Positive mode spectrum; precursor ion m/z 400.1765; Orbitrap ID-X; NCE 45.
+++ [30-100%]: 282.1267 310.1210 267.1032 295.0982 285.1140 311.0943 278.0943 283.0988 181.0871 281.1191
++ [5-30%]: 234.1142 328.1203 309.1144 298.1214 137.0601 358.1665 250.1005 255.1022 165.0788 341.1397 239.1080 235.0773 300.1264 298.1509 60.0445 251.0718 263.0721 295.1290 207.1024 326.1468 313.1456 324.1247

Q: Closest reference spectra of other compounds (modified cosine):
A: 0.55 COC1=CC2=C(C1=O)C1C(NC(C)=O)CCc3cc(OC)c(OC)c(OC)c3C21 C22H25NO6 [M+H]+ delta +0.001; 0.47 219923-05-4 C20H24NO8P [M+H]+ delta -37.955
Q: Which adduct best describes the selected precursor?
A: [M+H]+
Q: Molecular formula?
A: C22H25NO6
Q: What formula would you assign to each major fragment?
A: 295.0982 C18H15O4+, 285.1140 C17H17O4+, 281.1191 C18H17O3+, 267.1032 C17H15O3+, 181.0871 C10H13O3+
Q: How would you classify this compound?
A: Tropones
Q: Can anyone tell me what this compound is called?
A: colchicine
Q: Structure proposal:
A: COc1cc2c(c(OC)c1OC)-c1ccc(OC)c(=O)cc1C(NC(C)=O)CC2
